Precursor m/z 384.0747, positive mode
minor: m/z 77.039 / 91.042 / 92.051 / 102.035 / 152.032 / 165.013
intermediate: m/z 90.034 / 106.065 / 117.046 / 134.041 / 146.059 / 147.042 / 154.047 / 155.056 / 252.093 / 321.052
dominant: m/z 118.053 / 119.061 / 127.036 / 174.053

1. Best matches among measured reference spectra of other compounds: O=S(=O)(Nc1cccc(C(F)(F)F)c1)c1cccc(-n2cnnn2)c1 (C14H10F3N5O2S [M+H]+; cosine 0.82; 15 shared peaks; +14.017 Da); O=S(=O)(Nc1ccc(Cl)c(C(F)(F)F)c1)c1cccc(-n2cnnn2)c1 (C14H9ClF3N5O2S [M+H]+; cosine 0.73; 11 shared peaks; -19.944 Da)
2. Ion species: [M+H]+
3. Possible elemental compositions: C14H17ClF3N3O2S (-2.1 ppm), C10H18N5O7PS (+2.5 ppm), C15H12F3N5O2S (+2.7 ppm), C11H12F3N5O7 (-3.8 ppm), C10H15FN5O8P (+8.3 ppm); 167 CHNOPSFCl formulas within 10 ppm
4. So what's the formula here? C15H12F3N5O2S
5. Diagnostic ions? 77.039 = phenyl
6. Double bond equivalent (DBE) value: 11
7. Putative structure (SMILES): Cc1ccc(NS(=O)(=O)c2cccc(-n3cnnn3)c2)cc1C(F)(F)F
8. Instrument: Bruker timsTOF Pro 2
9. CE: 40 eV
10. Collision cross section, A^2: 180.5
